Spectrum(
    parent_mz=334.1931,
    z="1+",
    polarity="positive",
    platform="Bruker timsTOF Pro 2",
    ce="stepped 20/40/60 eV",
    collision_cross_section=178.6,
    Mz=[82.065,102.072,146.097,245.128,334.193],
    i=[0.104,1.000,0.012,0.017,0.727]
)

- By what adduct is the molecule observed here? [M+H]+
- Which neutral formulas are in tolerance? C18H24FN3O2 (+1.7 ppm), C16H29FNO3P (-3.3 ppm), C13H25ClFN7 (+4.3 ppm), C13H24F5N3O (+5.6 ppm); 27 CHNOPSFCl formulas within 10 ppm
- Formula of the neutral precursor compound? C18H24FN3O2
- What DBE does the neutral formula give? 8
- SMILES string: C1CN(CCC(=O)N2CCC(C(N)=O)(c3ccccc3)C2)CC1F
